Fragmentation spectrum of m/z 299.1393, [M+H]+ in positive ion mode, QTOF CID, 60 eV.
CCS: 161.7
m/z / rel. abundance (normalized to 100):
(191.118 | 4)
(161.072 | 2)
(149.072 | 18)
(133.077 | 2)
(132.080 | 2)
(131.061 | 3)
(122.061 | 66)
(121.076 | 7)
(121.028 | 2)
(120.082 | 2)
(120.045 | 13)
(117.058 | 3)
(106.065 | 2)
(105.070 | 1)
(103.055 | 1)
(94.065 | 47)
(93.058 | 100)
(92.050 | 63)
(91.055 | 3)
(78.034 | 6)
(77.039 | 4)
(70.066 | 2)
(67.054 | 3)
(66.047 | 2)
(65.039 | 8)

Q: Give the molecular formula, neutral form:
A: C17H18N2O3
Q: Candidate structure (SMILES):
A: Cc1ccc(C(=O)N(C)CC2COc3ccccc3O2)cn1
